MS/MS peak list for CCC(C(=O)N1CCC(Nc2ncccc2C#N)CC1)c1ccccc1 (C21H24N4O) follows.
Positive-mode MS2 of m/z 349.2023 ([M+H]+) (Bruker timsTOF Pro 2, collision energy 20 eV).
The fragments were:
abundant [over 30%]: 84.0809; 119.0859; 203.1300; 349.2029 | less abundant [5 to 30%]: 91.0544; 230.1544 | low abundance [up to 5%]: 188.1077
Ion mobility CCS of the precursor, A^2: 189.1
